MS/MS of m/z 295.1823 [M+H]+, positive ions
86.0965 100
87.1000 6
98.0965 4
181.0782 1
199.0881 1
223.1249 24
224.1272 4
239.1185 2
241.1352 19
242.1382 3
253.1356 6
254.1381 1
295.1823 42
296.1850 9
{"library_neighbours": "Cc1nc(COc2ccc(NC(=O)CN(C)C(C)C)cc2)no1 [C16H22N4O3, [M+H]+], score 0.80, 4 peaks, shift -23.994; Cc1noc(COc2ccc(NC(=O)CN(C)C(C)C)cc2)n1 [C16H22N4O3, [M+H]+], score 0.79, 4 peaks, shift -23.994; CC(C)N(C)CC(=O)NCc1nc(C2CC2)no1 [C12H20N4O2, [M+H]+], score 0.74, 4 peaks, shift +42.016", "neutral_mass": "294.1744", "formula": "C16H23FN2O2", "precursor_ion": "C16H24FN2O2+", "fragments": "253.1356 C13H18FN2O2+; 241.1352 C12H18FN2O2+; 223.1249 C12H16FN2O+; 98.0965 C6H12N+; 86.0965 C5H12N+", "smiles": "Fc1ccc(NC(=O)CN(C)C(C)C)c(OCC2CC2)c1", "instrument": "Bruker timsTOF Pro 2", "collision_energy": "20 eV", "ccs": "170.3"}
